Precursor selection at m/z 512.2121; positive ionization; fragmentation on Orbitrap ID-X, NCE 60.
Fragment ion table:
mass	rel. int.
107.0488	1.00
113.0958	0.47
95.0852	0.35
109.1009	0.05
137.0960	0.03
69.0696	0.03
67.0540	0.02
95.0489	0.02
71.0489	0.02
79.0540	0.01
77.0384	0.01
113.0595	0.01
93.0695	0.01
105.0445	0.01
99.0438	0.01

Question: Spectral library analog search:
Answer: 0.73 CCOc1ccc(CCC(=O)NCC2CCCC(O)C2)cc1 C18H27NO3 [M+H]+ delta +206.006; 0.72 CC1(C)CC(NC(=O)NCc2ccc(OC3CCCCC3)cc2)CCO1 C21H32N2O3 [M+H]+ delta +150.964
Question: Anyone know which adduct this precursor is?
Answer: [M+NH4]+
Question: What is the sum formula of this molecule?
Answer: C24H30O11
Question: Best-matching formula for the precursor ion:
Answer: C24H34NO11+
Question: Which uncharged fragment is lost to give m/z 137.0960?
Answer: C15H21NO10
